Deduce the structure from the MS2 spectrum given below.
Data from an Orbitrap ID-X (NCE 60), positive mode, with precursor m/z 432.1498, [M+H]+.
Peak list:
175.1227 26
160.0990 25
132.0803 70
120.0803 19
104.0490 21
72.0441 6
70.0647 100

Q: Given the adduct [M+H]+, what is the neutral mass? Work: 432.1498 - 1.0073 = 431.1425 Da.
Accurate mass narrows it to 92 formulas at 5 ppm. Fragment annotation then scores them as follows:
C14H21F4N5O6 -0.6 ppm, 100%
C18H16F3N9O -1.1 ppm, 100%
C13H22N9O6P -1.3 ppm, 100%
C20H19F6N3O -1.6 ppm, 100%
C14H22ClN9O5 -1.7 ppm, 100%
Fragment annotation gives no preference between C20H19F6N3O and C14H21F4N5O6; C20H19F6N3O is the formula (-1.6 ppm, RDBE 10).
Fragment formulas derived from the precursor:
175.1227 C11H15N2+, loss of C9H5F6NO
160.0990 C10H12N2+, loss of C10H8F6NO
132.0803 C9H10N+, loss of C11H10F6N2O
120.0803 C8H10N+, loss of C12H10F6N2O
104.0490 C7H6N+, loss of C13H14F6N2O
72.0441 C3H6NO+, loss of C17H14F6N2
70.0647 C4H8N+, loss of C16H12F6N2O
Structural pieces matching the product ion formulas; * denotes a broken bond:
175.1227 *CN1CCN(c2ccccc2)CC1
160.0990 *N1CCN(c2ccccc2)CC1
Note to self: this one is O=C(CN1CCN(c2ccccc2)CC1)Nc1cc(C(F)(F)F)cc(C(F)(F)F)c1, C20H19F6N3O.
